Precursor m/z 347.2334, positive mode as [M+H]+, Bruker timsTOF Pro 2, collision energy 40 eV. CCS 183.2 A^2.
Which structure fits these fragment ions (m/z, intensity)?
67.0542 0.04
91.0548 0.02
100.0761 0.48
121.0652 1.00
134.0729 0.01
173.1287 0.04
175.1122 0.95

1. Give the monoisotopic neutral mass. 346.2256
2. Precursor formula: C20H31N2O3+
3. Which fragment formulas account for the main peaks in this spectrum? 175.1122 C12H15O+, 121.0652 C8H9O+, 100.0761 C5H10NO+
4. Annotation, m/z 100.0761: C5H10NO+
5. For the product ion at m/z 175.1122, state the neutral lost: C8H16N2O2
6. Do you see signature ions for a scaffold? 100.0761 = methylene-morpholinium
7. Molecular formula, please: C20H30N2O3
8. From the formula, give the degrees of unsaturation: 7
9. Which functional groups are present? amide, methoxy, tertiary amine, benzene ring, morpholine
10. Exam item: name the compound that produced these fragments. N-[1-(4-methoxyphenyl)cyclopentyl]-2-methyl-3-(morpholin-4-yl)propanamide
11. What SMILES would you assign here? COc1ccc(C2(NC(=O)C(C)CN3CCOCC3)CCCC2)cc1
